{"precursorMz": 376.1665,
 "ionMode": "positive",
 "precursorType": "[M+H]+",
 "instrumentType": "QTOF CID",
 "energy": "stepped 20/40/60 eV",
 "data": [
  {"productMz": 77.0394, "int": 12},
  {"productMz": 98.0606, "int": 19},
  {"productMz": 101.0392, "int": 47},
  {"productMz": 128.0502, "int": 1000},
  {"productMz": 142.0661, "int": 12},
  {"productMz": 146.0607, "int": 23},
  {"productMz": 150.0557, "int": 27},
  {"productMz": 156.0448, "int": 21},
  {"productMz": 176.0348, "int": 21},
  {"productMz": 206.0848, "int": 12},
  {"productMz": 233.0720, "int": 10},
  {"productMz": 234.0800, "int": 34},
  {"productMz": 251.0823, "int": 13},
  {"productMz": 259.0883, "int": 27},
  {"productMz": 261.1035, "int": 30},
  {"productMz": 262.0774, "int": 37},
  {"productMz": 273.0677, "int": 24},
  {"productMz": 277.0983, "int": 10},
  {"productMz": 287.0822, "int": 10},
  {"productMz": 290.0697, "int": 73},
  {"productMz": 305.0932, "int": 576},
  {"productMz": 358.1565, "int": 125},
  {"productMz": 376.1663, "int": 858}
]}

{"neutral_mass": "375.1583", "formula": "C22H21N3O3", "precursor_ion": "C22H22N3O3+", "groups": "amide; methoxy; benzene ring; pyridine; pyrrolidine", "smiles": "COc1ccc(C(=O)N2CCCC2)cc1NC(=O)c1ccc2ccccc2n1"}
